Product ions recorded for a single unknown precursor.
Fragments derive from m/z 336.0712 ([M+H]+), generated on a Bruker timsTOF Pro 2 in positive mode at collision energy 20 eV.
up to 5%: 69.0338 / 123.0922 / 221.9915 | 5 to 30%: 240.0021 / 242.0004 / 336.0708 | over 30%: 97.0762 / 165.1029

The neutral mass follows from [M+H]+ as 336.0712 - 1.0073 = 335.0639 Da.
Allowing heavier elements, C15H18BrN3O fits at +1.8 ppm (RDBE 8).
Peak-by-peak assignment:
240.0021 C10H11BrNO+, loss of C5H8N2
165.1029 C9H13N2O+, loss of C6H6BrN
97.0762 C5H9N2+, loss of C10H10BrNO
Fragments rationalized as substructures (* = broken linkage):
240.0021 *C(C)CC(=O)Nc1ccc(Br)cc1
165.1029 *C(=O)CC(C)n1nc(C)cc1C
97.0762 *n1nc(C)cc1C
Record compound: N-(4-bromophenyl)-3-(3,5-dimethyl-1H-pyrazol-1-yl)butanamide [C15H18BrN3O] Brc1ccc(NC(=O)CC(C)n2nc(C)cc2C)cc1
